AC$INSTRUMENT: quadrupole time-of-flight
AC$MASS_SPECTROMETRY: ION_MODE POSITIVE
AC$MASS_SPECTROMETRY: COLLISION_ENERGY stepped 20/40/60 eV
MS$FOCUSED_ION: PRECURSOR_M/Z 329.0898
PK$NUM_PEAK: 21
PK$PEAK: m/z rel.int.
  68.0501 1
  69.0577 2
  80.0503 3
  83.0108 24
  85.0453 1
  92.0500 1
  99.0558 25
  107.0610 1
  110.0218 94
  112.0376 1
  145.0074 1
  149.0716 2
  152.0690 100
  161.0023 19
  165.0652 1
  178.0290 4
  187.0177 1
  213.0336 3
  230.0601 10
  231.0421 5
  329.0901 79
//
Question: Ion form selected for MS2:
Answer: [M+H]+
Question: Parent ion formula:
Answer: C10H16F3N4O3S+
Question: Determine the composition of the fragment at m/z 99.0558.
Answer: C4H7N2O+
Question: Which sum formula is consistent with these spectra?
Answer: C10H15F3N4O3S
Question: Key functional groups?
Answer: secondary amine, aniline nitrogen, sulfonamide, trifluoromethyl
Question: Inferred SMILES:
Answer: Cc1onc(N)c1S(=O)(=O)NC1CC(NCC(F)(F)F)C1
